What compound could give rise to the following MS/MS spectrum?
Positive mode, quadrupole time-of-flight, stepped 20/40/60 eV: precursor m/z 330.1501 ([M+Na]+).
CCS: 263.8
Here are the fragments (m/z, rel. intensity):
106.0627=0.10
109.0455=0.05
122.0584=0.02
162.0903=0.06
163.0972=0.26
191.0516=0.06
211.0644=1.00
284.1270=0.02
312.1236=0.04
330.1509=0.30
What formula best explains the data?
C17H25NO2S
Elucidated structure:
c1(CS(=O)C(C)C(=O)NC2CCCC2)cc(C)ccc1C
